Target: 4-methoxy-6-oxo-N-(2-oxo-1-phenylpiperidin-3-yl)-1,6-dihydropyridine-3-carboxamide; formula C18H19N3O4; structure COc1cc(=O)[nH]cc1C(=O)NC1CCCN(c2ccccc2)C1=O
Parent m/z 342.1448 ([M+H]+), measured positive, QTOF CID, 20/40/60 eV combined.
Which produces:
#Peak m/z	rel_int	assignment
92.998	0.07	C5HO2+
109.029	0.02	C6H5O2+
120.009	0.03	C6H2NO2+
122.025	0.02	C6H4NO2+
124.040	0.04	C6H6NO2+
125.024	0.02
146.097	0.31	C10H12N+
152.035	1.00	C7H6NO3+
173.108	0.08	C11H13N2+
191.119	0.43	C11H15N2O+
324.136	0.07	C18H18N3O3+
342.146	0.31	C18H20N3O4+
CCS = 182.7
